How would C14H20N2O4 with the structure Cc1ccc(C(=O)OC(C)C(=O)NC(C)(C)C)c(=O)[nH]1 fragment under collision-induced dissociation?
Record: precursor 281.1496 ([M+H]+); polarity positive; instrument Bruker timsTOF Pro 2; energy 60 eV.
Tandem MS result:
[66.034,22]; [72.045,28]; [80.050,767];
[81.034,58]; [108.045,731]; [136.040,999]
